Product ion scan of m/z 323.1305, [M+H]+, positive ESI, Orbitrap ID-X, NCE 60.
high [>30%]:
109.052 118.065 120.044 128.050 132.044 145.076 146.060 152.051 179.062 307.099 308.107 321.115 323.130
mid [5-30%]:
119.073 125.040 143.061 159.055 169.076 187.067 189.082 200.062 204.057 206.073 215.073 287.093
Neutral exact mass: 322.1230. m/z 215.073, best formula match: C11H8FN4+. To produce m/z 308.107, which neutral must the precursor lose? CH3. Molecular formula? C18H15FN4O. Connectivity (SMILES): Oc1ccc(Nc2nc(N3CCc4ccccc43)ncc2F)cc1.
